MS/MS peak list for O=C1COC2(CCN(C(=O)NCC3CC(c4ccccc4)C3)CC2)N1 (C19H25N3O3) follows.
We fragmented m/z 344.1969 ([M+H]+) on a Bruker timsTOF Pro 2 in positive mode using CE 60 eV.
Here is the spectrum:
m/e	Height %	label
67.043	6	C4H5N+
70.065	85	C4H8N+
80.050	5	C5H6N+
82.065	100	C5H8N+
91.054	82	C7H7+
97.040	13	C4H5N2O+
99.092	2	C5H11N2+
100.077	3	C5H10NO+
105.070	5	C8H9+
117.069	3	C9H9+
125.071	15	C6H9N2O+
128.062	4	C10H8+
128.070	10	C6H10NO2+
CCS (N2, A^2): 185.4
